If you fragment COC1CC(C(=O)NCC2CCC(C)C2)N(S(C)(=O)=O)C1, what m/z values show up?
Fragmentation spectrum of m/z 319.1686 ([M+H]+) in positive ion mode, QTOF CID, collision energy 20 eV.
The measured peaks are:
mass | 95.061 | 100.077 | 114.129 | 146.028 | 178.054 | 191.049 | 209.165 | 223.075 | 241.191 | 287.143 | 319.169
RA | 4 | 54 | 3 | 13 | 77 | 5 | 5 | 4 | 2 | 100 | 86
Ion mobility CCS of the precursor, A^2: 176.8
